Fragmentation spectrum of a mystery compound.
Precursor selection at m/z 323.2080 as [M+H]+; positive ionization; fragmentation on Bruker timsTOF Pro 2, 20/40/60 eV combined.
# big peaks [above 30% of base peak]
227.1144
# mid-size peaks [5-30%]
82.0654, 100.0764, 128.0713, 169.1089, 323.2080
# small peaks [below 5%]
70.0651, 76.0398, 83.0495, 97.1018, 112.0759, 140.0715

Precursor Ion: C16H27N4O3+
Formula: C16H26N4O3
Groups: amide, alcohol, pyrrolidine
Smiles: N1(C(=O)COC2CCC(C)CC2)CCC(O)(Cn2ccnn2)C1
Name: 1-{3-hydroxy-3-[(1H-1,2,3-triazol-1-yl)methyl]pyrrolidin-1-yl}-2-[(4-methylcyclohexyl)oxy]ethan-1-one
